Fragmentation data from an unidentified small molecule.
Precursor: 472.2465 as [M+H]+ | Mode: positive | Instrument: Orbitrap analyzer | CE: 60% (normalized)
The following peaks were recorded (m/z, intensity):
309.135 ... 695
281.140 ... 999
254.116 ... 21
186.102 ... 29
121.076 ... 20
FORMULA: C26H29N7O2
SMILES: Cc1cc(C)cc(-n2ccn3c(CCCC(=O)N4CCN(c5ccccn5)CC4)nnc3c2=O)c1
